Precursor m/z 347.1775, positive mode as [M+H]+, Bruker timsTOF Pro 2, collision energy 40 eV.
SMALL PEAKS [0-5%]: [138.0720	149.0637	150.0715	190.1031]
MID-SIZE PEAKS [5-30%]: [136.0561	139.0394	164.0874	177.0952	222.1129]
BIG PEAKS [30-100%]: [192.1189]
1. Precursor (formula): C19H24FN2O3+
2. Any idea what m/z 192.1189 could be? C12H15FN+
3. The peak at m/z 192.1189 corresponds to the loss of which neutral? C7H9NO3
4. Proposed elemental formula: C19H23FN2O3
5. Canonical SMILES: Cc1cc(F)ccc1N1CCCC(NC(=O)c2oc(CO)cc2C)C1
